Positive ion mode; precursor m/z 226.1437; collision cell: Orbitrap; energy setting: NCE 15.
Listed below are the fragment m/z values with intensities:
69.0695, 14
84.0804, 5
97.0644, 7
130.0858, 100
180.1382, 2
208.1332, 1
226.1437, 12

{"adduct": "[M+H]+", "precursor_ion": "C12H20NO3+", "formula": "C12H19NO3", "groups": "carboxylic acid; amide; piperidine", "smiles": "O=C(O)C1CCCCN1C(=O)C1CCCC1"}
